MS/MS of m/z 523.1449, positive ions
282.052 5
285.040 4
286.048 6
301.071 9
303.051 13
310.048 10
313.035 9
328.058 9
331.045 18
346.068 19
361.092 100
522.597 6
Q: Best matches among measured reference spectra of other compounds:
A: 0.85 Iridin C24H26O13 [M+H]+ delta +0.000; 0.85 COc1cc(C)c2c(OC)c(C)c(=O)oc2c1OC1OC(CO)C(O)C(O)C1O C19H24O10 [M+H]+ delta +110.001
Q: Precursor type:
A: [M+H]+
Q: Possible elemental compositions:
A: C24H26O13 (+0.5 ppm), C29H28ClFN2S2 (+1.9 ppm), C25H34Cl2F2OS2 (-3.8 ppm), C18H22ClF3N8O5 (+4.3 ppm); 284 CHNOPSFCl formulas within 5 ppm
Q: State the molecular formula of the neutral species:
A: C24H26O13
Q: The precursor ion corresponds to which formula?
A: C24H27O13+
Q: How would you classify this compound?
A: Isoflavonoids / Isoflavonoid O-glycosides
Q: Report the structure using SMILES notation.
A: COc1cc(OC)c(-c2coc3cc(OC4OC(CO)C(O)C(O)C4O)c(OC)c(O)c3c2=O)cc1O
Q: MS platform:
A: Orbitrap ID-X
Q: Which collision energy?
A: stepped or merged NCE 20/45/60
